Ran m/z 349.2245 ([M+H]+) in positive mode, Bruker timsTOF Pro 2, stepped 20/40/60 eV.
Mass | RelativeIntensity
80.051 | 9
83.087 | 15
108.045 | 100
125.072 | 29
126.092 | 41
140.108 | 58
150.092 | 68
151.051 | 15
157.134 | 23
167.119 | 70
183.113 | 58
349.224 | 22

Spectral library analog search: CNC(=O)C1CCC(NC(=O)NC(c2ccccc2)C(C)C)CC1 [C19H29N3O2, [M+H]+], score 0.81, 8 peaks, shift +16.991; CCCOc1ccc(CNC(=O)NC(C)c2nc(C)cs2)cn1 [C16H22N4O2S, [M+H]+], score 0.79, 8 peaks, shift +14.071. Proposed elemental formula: C18H28N4O3. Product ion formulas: 167.119 C9H15N2O+; 150.092 C9H12NO+; 108.045 C6H6NO+. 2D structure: CCCOc1ccc(CNC(=O)NC2CCC(C(=O)NC)CC2)cn1.
